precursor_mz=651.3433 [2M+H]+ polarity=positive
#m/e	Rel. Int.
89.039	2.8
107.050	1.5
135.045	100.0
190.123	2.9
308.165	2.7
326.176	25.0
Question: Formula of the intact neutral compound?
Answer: C20H23NO3
Question: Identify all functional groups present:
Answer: amide, alcohol, methoxy, benzene ring
Question: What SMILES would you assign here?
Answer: N1(C(=O)c2cccc(CO)c2)CCc2ccc(OC)cc2C(C)C1
Question: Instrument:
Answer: Bruker timsTOF Pro 2
Question: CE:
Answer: 60 eV
Question: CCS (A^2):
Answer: 242.8
